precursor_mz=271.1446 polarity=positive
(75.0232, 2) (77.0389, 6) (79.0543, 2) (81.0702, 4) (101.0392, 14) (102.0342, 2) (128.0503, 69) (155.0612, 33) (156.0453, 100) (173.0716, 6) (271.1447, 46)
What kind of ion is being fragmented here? [M+H]+
Monoisotopic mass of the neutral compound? 270.1368
Possible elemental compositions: C8H20ClFN6O (+0.8 ppm), C10H24Cl2N4 (-1.8 ppm), C16H18N2O2 (+1.8 ppm); 20 CHNOPSFCl formulas within 10 ppm
Formula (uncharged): C16H18N2O2
Structure, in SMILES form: O=C(NC1CCC(O)CC1)c1cccc2cccnc12
Instrument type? Bruker timsTOF Pro 2
Collision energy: stepped 20/40/60 eV
CCS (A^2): 166.6
